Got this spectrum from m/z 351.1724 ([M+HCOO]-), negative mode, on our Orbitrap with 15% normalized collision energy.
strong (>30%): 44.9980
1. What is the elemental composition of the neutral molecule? C17H23FN2O2
2. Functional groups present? amide, benzene ring, piperidine, aryl fluoride
3. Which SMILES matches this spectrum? CCCCNC(=O)C1CCN(C(=O)c2ccccc2F)CC1
4. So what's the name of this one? N-butyl-1-(2-fluorobenzoyl)piperidine-4-carboxamide
